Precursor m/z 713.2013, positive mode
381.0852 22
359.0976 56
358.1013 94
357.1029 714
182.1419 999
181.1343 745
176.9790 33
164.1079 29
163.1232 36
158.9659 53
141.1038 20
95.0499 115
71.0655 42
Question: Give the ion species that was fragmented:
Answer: [2M+H]+
Question: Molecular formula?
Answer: C16H21ClN2O3S
Question: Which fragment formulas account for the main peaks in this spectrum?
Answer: 357.1029 C16H22ClN2O3S+, 182.1419 C10H18N2O+, 181.1343 C10H17N2O+, 158.9659 C6H4ClOS+, 95.0499 C6H7O+
Question: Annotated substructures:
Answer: amide; sulfone; primary amine; benzene ring; pyrrolidine; aryl chloride
Question: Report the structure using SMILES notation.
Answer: NC1CCN(C(=O)C2(S(=O)(=O)c3ccc(Cl)cc3)CCCC2)C1
Question: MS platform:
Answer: Bruker timsTOF Pro 2
Question: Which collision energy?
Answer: 60 eV
Question: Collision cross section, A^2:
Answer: 258.6
